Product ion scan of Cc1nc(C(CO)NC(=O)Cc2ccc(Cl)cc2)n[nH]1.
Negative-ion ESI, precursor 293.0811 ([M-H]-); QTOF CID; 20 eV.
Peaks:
>30%: 111.068 [C4H7N4-]; 141.079 [C5H9N4O-] | 5-30%: 263.071 [C12H12ClN4O-]; 293.082 [C13H14ClN4O2-] | <5%: 96.058 [C4H6N3-]; 124.052 [C5H6N3O-]; 150.995 [C8H4ClO-]; 227.095 [C12H11N4O-]
Collision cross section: 172.9
